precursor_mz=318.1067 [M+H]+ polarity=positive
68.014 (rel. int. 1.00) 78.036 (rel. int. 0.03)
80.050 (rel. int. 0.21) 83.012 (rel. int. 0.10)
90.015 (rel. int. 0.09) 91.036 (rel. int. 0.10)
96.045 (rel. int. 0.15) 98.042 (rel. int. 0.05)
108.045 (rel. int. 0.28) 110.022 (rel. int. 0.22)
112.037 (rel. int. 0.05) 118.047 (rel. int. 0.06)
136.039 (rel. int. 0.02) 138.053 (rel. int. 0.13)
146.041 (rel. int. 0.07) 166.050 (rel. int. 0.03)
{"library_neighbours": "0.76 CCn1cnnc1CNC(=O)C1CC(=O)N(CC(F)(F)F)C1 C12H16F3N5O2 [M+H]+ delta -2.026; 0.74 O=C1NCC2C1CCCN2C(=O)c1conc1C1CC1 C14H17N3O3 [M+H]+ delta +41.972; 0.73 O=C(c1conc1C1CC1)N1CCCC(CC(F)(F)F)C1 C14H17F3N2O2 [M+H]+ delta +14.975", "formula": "C13H14F3N3O3", "smiles": "O=C(NC1CCN(CC(F)(F)F)C1=O)c1conc1C1CC1", "name": "3-cyclopropyl-N-[2-oxo-1-(2,2,2-trifluoroethyl)pyrrolidin-3-yl]-1,2-oxazole-4-carboxamide", "instrument": "Bruker timsTOF Pro 2", "collision_energy": "60 eV", "ccs": "165.1"}
